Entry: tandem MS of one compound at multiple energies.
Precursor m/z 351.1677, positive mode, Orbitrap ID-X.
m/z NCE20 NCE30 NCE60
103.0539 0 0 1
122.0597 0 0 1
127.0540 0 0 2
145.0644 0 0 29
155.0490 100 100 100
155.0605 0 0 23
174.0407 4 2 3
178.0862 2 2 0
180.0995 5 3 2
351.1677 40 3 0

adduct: [M+H]+
fragments: 155.0490 C11H7O+
formula: C19H21F3N2O
smiles: O=C(NCC1CCN(CC(F)(F)F)CC1)c1cccc2ccccc12
